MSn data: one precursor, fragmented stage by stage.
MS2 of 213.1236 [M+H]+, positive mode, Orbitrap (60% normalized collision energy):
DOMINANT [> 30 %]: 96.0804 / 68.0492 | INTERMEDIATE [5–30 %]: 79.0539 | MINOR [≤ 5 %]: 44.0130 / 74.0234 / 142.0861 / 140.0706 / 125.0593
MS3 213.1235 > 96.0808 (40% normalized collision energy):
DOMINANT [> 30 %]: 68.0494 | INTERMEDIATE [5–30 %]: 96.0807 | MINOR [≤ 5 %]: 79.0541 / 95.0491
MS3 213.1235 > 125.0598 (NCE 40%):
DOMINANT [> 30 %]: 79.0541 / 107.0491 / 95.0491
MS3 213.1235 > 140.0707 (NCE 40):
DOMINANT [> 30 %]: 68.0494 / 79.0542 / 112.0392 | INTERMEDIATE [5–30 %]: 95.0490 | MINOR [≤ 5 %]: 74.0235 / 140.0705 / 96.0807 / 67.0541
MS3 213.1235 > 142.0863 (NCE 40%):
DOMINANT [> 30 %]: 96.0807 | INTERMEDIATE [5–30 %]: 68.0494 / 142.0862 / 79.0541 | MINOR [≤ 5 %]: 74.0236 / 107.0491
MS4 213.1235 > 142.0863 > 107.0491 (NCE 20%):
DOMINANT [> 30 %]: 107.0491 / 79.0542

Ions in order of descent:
C10H17N2O3+ -(C4H7NO3)-> C6H10N+
C10H17N2O3+ -(C3H8N2O)-> C7H9O2+
C10H17N2O3+ -(C3H7NO)-> C7H10NO2+
C10H17N2O3+ -(C3H5NO)-> C7H12NO2+ -(H5NO)-> C7H7O+
So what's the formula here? C10H16N2O3. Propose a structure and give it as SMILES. CCNC(=O)N1C2CCC(C2)C1C(=O)O.
